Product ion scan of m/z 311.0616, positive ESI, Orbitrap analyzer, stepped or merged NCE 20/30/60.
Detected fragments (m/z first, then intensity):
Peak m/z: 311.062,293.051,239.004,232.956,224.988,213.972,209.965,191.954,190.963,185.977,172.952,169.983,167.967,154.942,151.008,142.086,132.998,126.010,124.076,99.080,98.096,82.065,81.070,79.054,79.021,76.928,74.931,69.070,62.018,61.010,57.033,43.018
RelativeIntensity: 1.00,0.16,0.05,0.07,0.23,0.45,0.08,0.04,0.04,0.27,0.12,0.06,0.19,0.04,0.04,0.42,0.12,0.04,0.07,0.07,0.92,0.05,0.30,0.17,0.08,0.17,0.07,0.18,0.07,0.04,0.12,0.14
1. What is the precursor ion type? [M+H]+
2. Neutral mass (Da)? 310.0543
3. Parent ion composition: C14H16ClN2O2S+
4. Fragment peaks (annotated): 224.988 C9H6ClN2OS+; 167.967 C7H3ClNS+; 142.086 C7H12NO2+; 98.096 C6H12N+; 81.070 C6H9+
5. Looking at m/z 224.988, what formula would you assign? C9H6ClN2OS+
6. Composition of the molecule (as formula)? C14H15ClN2O2S
7. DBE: 8
8. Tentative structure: O=C(c1nc2cc(Cl)ccc2s1)N1CCC(CO)CC1
